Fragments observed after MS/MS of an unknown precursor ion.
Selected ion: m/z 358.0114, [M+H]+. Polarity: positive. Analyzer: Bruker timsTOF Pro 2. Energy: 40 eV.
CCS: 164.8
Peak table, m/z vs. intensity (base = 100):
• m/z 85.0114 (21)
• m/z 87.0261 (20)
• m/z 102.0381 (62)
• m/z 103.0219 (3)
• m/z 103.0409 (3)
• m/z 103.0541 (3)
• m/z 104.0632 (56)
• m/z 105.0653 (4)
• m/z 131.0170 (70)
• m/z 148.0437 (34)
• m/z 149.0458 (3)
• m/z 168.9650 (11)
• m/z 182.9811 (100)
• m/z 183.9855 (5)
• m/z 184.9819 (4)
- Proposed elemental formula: C14H16BrNO3S
- Candidate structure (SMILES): O=C(CCc1cccc(Br)c1)NC1(C(=O)O)CCSC1
